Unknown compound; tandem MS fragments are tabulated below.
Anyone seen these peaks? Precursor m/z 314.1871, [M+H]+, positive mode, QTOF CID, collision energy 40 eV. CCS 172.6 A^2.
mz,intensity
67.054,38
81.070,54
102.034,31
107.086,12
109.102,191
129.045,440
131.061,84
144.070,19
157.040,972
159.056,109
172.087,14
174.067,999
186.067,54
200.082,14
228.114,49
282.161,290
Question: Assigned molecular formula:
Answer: C18H23N3O2
Question: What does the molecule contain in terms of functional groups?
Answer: amide; methoxy; pyridine
Question: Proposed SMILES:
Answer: COC1CCC(CCNC(=O)c2ccnc3ccncc23)CC1
